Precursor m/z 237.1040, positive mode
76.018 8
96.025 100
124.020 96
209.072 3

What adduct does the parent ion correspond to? [M+H-CH3OH]+. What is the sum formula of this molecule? C13H17FN2O3. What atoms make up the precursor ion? C12H14FN2O2+. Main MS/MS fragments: 124.020 C6H3FNO+; 96.025 C5H3FN+; 76.018 C5H2N+. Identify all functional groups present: amide; methoxy; pyridine; morpholine; aryl fluoride. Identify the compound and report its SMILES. COCCC1COCCN1C(=O)c1cncc(F)c1. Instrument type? Bruker timsTOF Pro 2. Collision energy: 40 eV. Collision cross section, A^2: 146.7.
